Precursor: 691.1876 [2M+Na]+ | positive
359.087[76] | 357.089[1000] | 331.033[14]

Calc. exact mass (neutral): 334.0987
What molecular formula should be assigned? C16H18N2O4S
Instrument: Bruker timsTOF Pro 2
Collision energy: 20 eV
Collision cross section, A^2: 250.4
